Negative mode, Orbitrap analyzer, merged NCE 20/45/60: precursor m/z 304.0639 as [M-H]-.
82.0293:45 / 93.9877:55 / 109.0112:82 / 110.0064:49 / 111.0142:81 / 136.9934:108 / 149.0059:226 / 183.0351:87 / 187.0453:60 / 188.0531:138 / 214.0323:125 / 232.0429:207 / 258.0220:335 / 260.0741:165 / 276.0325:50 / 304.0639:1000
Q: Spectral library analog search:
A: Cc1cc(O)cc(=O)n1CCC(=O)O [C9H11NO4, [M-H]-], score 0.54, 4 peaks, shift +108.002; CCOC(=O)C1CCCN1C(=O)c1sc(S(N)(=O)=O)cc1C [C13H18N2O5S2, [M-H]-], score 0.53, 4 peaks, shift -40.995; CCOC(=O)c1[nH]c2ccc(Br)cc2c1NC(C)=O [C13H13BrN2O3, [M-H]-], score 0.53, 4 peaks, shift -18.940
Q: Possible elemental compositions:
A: C10H15F4NO3S (+1.0 ppm), C8H10ClF2N9 (-1.3 ppm), C8H18ClFN3O4P (+1.4 ppm), C15H15NO4S (-3.3 ppm), C9H14F3NO7 (-3.5 ppm); 27 CHNOPSFCl formulas within 5 ppm
Q: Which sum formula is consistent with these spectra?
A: C15H15NO4S
Q: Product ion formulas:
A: 260.0741 C14H14NO2S-; 258.0220 C13H8NO3S-; 232.0429 C12H10NO2S-; 214.0323 C12H8NOS-; 188.0531 C11H10NS-; 183.0351 C8H9NO2S-; 136.9934 C6H3NOS-; 109.0112 C6H5S-
Q: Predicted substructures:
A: ester, benzene ring, pyridine
Q: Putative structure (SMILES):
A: C(C)OC(=O)c1c(C)[nH]c(=O)c(Sc2ccccc2)c1O
